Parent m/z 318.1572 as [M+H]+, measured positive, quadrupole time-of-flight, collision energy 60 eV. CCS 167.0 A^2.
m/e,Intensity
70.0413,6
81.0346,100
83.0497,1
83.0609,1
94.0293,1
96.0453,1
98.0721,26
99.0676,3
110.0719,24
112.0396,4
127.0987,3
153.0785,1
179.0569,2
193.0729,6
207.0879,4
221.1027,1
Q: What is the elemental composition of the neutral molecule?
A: C15H19N5O3
Q: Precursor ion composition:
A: C15H20N5O3+
Q: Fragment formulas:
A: 207.0879 C9H11N4O2+; 193.0729 C8H9N4O2+; 127.0987 C5H11N4+; 112.0396 C5H6NO2+; 110.0719 C5H8N3+; 98.0721 C4H8N3+; 81.0346 C5H5O+; 70.0413 C2H4N3+
Q: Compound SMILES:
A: CCn1cnnc1CNC(=O)C1CC(=O)N(Cc2ccco2)C1
